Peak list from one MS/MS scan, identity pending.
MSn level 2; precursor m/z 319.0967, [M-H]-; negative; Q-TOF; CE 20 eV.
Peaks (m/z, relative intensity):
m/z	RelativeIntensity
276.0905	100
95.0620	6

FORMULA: C15H17ClN4O2
SMILES: Cc1c(C(=O)NC(C)(C(N)=O)c2cccc(Cl)c2)cnn1C
